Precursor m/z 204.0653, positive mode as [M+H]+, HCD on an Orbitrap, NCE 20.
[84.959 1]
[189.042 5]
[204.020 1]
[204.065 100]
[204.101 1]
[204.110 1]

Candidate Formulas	C9H11F2NS (0.0 ppm), C11H9NO3 (-1.1 ppm), C6H10ClN5O (+3.1 ppm), C5H10N5O2P (+4.0 ppm)
Formula	C11H9NO3
Precursor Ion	C11H10NO3+
Neutral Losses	CH3 (a methyl radical) to 189.042
Groups	carboxylic acid, methoxy, benzene ring, pyridine
Smiles	c12ccncc1c(C(=O)O)ccc2OC
Name	5-methoxyisoquinoline-8-carboxylic acid
